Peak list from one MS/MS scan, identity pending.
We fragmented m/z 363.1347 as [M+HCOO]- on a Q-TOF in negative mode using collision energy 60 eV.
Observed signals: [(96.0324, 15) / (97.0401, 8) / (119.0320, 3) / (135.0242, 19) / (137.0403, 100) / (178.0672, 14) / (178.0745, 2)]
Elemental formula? C17H19FN2O3. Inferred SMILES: C(O)C1C=CC(NC(=O)NC(C)c2cc3cc(F)ccc3o2)C1.
